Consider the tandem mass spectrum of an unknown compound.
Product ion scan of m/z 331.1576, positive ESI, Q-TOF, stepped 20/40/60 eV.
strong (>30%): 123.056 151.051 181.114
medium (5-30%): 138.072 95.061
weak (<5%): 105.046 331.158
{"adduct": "[M+H]+", "neutral_mass": "330.1492", "formula": "C17H19FN4O2", "rdbe": "10", "smiles": "Cc1ccc(=O)n(CC(=O)N2CCN(c3ccccc3F)CC2)n1", "name": "2-{2-[4-(2-fluorophenyl)piperazin-1-yl]-2-oxoethyl}-6-methyl-2,3-dihydropyridazin-3-one"}
